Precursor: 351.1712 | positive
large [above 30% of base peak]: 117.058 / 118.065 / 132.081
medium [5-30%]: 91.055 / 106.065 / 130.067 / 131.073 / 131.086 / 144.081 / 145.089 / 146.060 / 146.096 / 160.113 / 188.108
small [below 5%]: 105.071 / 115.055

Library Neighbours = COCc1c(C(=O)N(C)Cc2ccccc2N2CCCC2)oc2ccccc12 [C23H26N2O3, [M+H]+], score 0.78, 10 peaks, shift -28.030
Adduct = [M+H]+
Neutral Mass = 350.1630
Formula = C21H22N2O3
Diagnostic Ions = 91.055 = benzyl/tropylium
Smiles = CC1CCc2ccccc2N1C(=O)COc1ccc2c(c1)NC(=O)CC2
Instrument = Bruker timsTOF Pro 2
Collision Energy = 60 eV
Ccs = 191.9
